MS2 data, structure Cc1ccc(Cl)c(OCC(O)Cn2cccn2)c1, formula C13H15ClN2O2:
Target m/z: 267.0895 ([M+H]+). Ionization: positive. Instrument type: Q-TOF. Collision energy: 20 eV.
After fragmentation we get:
#mz|Abundance|ion
81.0451|0.02|C4H5N2+
125.0714|1.00|C6H9N2O+
146.0736|0.08|
153.0474|0.04|C9H10Cl+
155.0266|0.02|C8H8ClO+
181.0422|0.10|C10H10ClO+
267.0901|0.48|C13H16ClN2O2+
Ion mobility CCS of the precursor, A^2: 157.2
